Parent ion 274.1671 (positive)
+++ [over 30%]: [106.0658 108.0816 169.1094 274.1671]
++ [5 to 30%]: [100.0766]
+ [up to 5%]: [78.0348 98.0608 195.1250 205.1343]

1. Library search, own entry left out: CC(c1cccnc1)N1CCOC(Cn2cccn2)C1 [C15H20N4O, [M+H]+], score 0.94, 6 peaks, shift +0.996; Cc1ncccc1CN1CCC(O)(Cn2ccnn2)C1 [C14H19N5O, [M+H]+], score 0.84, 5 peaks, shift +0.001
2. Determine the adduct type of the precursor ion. [M+H]+
3. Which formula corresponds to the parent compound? C14H19N5O
4. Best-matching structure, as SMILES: CC(c1cccnc1)N1CCOC(Cn2ccnn2)C1
5. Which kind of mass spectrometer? Bruker timsTOF Pro 2
6. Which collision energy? 20 eV
7. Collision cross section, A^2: 155.9
